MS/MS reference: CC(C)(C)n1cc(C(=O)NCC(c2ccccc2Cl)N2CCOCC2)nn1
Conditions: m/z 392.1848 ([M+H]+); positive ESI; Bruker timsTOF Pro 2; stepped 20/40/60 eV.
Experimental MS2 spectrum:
#mz	Abundance
96.0198	0.131
118.0656	0.109
125.0158	0.102
130.0655	0.198
131.0730	0.125
141.0574	0.084
143.0732	0.082
149.0156	0.326
154.0421	0.247
157.0764	0.226
158.0824	0.339
166.0422	0.130
176.0264	0.260
193.0530	0.250
194.0384	0.263
221.0478	0.185
249.0539	0.681
305.1164	1.000
392.1849	0.733
CCS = 199.0
